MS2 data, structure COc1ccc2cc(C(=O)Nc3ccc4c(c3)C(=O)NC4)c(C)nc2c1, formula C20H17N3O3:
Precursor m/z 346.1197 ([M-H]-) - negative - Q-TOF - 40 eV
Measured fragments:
large | 157.0534 [C10H7NO-],173.0359 [C9H5N2O2-],287.0827 [C18H11N2O2-],330.0887 [C19H12N3O3-]
medium | 172.0766 [C11H10NO-],346.1196 [C20H16N3O3-]
small | 156.0457 [C10H6NO-],302.0930 [C18H12N3O2-],331.0961 [C19H13N3O3-]
Ion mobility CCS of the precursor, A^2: 192.5
